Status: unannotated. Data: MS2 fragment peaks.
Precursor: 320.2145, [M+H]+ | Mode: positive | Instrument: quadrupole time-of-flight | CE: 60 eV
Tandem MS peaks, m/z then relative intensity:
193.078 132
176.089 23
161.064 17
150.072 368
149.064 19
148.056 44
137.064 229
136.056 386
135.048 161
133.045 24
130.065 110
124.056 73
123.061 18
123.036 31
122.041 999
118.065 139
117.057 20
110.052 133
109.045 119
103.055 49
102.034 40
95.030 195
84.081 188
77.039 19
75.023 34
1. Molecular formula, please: C18H26FN3O
2. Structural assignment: CCC1(CNC(=O)N2CCC(Nc3ccccc3F)CC2)CC1
